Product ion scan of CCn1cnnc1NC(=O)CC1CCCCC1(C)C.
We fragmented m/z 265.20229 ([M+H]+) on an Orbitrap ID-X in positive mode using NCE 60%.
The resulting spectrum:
BEGIN PEAKS
[41.03849] 5 C3H5+
[55.05405] 11 C4H7+
[57.04453] 4
[57.06967] 4 C4H9+
[69.06959] 53 C5H9+
[83.08523] 6 C6H11+
[85.05057] 75 C2H5N4+
[111.11655] 4 C8H15+
[113.08189] 100 C4H9N4+
END PEAKS
